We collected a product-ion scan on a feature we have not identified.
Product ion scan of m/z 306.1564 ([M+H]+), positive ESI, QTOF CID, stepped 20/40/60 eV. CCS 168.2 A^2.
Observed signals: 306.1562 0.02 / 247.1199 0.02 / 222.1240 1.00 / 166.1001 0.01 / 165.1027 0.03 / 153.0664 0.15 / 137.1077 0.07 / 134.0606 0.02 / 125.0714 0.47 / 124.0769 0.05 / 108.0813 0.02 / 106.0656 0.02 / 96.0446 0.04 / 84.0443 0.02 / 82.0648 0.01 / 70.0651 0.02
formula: C14H19N5O3
smiles: Cc1nc(C2CCCN2Cc2cc(=O)n(C)c(=O)n2C)no1
